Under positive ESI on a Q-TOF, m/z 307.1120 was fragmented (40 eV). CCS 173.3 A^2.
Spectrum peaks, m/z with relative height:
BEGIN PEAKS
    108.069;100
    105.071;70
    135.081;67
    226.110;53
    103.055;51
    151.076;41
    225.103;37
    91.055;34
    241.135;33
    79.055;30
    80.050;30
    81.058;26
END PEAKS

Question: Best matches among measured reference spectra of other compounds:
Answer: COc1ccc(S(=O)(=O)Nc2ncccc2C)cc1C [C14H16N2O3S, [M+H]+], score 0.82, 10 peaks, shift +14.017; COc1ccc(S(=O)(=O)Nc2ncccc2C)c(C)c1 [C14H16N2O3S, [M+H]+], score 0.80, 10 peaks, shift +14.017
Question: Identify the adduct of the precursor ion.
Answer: [M+H]+
Question: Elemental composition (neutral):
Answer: C15H18N2O3S
Question: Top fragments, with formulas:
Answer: 135.081 C9H11O+, 108.069 C6H8N2+, 105.071 C8H9+, 103.055 C8H7+, 91.055 C7H7+, 80.050 C5H6N+, 79.055 C6H7+
Question: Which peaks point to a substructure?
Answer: 91.055 = benzyl/tropylium
Question: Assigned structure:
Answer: CCc1ccc(OC)c(S(=O)(=O)Nc2cc(C)ccn2)c1
